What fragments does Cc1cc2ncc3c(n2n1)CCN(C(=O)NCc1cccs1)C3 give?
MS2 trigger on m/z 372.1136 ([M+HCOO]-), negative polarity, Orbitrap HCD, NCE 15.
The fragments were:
- LARGE: 44.9977 326.1070 [C16H16N5OS-]
- MEDIUM: 187.0983 [C10H11N4-]
